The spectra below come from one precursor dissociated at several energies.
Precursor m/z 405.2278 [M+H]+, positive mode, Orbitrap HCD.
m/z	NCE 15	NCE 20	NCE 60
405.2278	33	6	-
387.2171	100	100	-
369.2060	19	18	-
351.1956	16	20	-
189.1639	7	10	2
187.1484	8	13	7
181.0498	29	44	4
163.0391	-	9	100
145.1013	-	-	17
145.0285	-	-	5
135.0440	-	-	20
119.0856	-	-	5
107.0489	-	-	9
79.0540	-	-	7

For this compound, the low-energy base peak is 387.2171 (C23H31O5+) and the high-energy base peak is 163.0391 (C9H7O3+).
Main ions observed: 387.2171 C23H31O5+; 369.2060 C23H29O4+; 351.1956 C23H27O3+; 187.1484 C14H19+; 181.0498 C9H9O4+; 163.0391 C9H7O3+; 145.1013 C11H13+; 135.0440 C8H7O2+
Elemental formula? C23H32O6
What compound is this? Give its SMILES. CC1CCC2C(C)(C)C(O)C(O)CC2(C)C12Cc1c(O)cc(CO)c(C=O)c1O2
